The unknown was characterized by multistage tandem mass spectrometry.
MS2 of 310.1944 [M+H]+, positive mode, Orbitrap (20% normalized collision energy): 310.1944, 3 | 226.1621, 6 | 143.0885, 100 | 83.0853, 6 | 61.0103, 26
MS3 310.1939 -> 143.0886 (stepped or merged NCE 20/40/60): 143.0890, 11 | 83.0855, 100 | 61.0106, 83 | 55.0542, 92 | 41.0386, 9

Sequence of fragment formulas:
C16H28N3OS+ -(C8H13N3O)-> C8H15S+
{"formula": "C16H27N3OS", "smiles": "Cc1nc(C2(NCCSC3CCCCC3)CCCC2)no1"}
